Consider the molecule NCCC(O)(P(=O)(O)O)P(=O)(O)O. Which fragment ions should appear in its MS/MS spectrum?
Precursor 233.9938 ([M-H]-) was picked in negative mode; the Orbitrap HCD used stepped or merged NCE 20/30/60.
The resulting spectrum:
62.9637 : 100 [O2P-]
78.9587 : 18 [O3P-]
80.9744 : 16 [H2O3P-]
134.0012 : 13 [C3H5NO3P-]
134.9852 : 10 [C3H4O4P-]
152.0116 : 94 [C3H7NO4P-]
168.9461 : 6 [C2H3O5P2-]
179.9620 : 5 [C3H4NO4P2-]
186.9564 : 3 [C2H5O6P2-]
197.9722 : 32 [C3H6NO5P2-]
215.9826 : 25 [C3H8NO6P2-]
233.9930 : 33 [C3H10NO7P2-]
